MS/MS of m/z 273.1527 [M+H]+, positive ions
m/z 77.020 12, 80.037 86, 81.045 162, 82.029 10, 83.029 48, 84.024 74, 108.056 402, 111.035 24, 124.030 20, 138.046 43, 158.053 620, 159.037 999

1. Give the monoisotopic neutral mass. 272.1449
2. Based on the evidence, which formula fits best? C12H18F2N4O
3. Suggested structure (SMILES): Cn1nc(C(=O)N2CCNCC2(C)C)cc1C(F)F
4. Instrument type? Bruker timsTOF Pro 2
5. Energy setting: 60 eV
6. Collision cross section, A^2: 165.5
